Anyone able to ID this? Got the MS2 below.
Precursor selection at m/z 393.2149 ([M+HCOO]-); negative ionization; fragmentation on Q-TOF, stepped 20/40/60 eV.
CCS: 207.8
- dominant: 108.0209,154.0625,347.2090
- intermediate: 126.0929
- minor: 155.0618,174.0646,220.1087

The [M+HCOO]- assignment implies a neutral mass of 393.2149 - 44.9982 = 348.2167 Da.
Note: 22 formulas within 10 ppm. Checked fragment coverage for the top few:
C18H28N4O3 +1.6 ppm, 100%
C16H25FN8 -5.5 ppm, 100%
C14H24N10O +9.3 ppm, 100%
Peak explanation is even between C18H28N4O3 and C16H25FN8. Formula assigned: C18H28N4O3 (+1.6 ppm, RDBE 7).
Taking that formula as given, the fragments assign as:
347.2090 C18H27N4O3-, loss of formic acid from the adduct (CH2O2)
220.1087 C11H14N3O2-, loss of C8H15NO3
154.0625 C6H8N3O2-, loss of C13H21NO3
126.0929 C7H12NO-, loss of C12H17N3O4
108.0209 C4H2N3O-, loss of C15H27NO4
Substructures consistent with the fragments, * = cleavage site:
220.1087 *CCC(CC*)n1[nH]cc(C(=O)OCC)c1=N
154.0625 *n1[nH]cc(C(=O)OCC)c1=N
126.0929 *N(*)C(=O)C1CCCCC1
108.0209 *C(=O)c1c[nH]n(*)c1=N
ID: CCOC(=O)c1c[nH]n(C2CCN(C(=O)C3CCCCC3)CC2)c1=N  FORMULA: C18H28N4O3
